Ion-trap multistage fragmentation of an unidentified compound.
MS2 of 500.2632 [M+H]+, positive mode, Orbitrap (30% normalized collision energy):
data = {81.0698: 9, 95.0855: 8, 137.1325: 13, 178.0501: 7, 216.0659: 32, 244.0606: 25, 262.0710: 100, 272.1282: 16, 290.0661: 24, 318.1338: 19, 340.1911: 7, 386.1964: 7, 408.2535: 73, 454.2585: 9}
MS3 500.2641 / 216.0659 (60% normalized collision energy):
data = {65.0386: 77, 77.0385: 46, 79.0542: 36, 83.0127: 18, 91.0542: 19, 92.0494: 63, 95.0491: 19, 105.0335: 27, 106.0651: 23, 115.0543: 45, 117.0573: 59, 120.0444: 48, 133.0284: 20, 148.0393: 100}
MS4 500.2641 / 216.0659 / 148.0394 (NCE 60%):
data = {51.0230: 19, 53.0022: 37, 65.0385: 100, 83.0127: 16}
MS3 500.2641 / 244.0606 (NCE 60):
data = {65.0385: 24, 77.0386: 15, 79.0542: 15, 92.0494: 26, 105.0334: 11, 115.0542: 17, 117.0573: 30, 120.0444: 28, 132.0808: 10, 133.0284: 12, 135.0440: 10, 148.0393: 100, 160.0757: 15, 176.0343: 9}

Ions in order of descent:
C28H38NO7+, minus C16H28O4 gives C12H10NO3+, minus C4H4O gives C8H6NO2+
C28H38NO7+, minus C15H28O3 gives C13H10NO4+
Q: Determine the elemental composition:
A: C28H37NO7
Q: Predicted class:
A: Carboxylic acids and derivatives / Amino acids, peptides, and analogues
Q: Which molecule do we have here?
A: 2-[5,7-dihydroxy-3-oxo-6-[(2E,6E)-3,7,11-trimethyldodeca-2,6,10-trienyl]-1H-isoindol-2-yl]pentanedioic acid
Q: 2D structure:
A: CC(C)=CCCC(C)=CCCC(C)=CCc1c(O)cc2c(c1O)CN(C(CCC(=O)O)C(=O)O)C2=O
